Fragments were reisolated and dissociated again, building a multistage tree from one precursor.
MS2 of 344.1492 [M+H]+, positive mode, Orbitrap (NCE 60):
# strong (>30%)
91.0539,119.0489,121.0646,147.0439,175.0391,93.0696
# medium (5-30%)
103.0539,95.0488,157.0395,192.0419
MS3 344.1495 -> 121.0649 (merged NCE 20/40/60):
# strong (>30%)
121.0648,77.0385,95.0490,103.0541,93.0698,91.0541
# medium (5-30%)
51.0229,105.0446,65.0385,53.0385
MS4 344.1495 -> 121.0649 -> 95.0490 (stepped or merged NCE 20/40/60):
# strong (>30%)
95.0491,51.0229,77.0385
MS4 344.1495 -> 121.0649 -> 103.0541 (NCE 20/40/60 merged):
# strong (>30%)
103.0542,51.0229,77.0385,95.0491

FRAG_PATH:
C19H22NO5+ -(C11H13NO4)-> C8H9O+ -(C2H2)-> C6H7O+
C19H22NO5+ -(C11H13NO4)-> C8H9O+ -(H2O)-> C8H7+
{"formula": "C19H21NO5", "class": "Phenylpropanoids and polyketides / Cinnamic acids and derivatives", "smiles": "COc1cc(C=CC(=O)NCCc2ccc(O)cc2)cc(OC)c1O", "name": "N-Trans-Sinapoyltyramine", "reported_from": "Raphanus sativus, Lindera glauca"}
